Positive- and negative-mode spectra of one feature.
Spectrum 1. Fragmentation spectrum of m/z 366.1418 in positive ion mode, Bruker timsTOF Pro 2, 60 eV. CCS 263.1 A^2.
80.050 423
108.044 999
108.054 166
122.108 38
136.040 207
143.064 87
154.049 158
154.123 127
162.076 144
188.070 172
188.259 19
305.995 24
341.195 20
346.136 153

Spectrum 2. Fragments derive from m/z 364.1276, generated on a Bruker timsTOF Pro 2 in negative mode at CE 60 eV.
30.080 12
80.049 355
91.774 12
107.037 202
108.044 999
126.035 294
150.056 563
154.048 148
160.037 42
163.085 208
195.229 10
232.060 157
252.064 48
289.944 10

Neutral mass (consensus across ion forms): 365.1345 from 366.1418 as [M+H]+, 365.1349 from 364.1276 as [M-H]-
- Which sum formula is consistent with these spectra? C18H18F3N3O2
- Which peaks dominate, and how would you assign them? from the [M+H]+ precursor, 346.136 C18H18F2N3O2+, 188.070 C11H10NO2+, 136.040 C7H6NO2+, 108.044 C6H6NO+
- Identify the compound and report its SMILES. Cc1cc(C(=O)N2CCN(c3ccc(C(F)(F)F)cc3)CC2)cc(O)n1
